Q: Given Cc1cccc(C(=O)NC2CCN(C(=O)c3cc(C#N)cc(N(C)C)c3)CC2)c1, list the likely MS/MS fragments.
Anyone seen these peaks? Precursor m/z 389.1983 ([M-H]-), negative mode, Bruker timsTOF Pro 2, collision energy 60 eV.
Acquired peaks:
S (over 30%): 91.056	133.064	223.077
M (5 to 30%): 116.049	133.070	145.076	147.082	160.077
